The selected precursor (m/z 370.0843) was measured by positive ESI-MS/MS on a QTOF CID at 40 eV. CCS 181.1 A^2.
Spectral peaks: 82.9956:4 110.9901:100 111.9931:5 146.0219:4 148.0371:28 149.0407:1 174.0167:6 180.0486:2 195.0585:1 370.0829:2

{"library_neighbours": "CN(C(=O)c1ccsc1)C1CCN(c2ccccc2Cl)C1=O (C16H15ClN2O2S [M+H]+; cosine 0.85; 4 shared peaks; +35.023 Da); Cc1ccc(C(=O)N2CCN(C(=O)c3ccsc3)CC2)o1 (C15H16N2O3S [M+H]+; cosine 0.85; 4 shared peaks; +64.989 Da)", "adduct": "[M+H]+", "candidate_formulas": "C13H16ClN7O2S (-1.2 ppm), C10H13F6N3O5 (+2.9 ppm), C16H14F3N3O2S (+3.1 ppm), C10H16F5N3O4S (-3.1 ppm), C9H15F4N3O8 (-6.8 ppm); 139 CHNOPSFCl formulas within 10 ppm", "formula": "C16H14F3N3O2S", "groups": "amide, pyridine, piperazine, thiophene, trifluoromethyl", "smiles": "O=C(c1ccsc1)N1CCN(C(=O)c2ccncc2C(F)(F)F)CC1"}
